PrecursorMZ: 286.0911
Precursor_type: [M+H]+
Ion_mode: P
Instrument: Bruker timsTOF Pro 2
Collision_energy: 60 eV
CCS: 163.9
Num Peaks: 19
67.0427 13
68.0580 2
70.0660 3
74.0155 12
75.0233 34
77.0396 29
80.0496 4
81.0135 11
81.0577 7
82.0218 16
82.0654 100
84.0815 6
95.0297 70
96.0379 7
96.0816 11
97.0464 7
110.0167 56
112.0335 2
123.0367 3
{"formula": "C13H16FNO3S", "smiles": "CC(C)(C#C)N(C)S(=O)(=O)c1ccc(F)c(OC)c1"}
